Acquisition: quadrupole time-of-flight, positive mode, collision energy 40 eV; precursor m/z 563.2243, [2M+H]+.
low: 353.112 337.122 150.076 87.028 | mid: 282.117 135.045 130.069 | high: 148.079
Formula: C14H19NO3S
Groups: amide; phenol; benzene ring
Smiles: Cc1ccc(O)c(C(=O)N2CCS(=O)CCC2C)c1
